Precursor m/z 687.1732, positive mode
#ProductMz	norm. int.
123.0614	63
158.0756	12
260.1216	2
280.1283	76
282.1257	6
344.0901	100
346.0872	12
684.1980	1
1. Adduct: [2M+H]+
2. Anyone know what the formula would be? C14H18FN3O2S2
3. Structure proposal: c1(NS(=O)(=O)Cc2ccc(C)cc2F)nnc(C(C)(C)C)s1
4. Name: N-(5-tert-butyl-1,3,4-thiadiazol-2-yl)-1-(2-fluoro-4-methylphenyl)methanesulfonamide
5. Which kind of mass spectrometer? Bruker timsTOF Pro 2
6. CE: stepped 20/40/60 eV
7. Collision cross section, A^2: 239.3
